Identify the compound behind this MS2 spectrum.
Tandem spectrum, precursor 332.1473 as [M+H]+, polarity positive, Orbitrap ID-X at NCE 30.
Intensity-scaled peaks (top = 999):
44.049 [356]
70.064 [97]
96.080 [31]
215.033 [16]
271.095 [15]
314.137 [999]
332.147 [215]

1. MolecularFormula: C19H22FNOS
2. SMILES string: CN1CCC(C(O)c2ccccc2Sc2ccccc2F)CC1
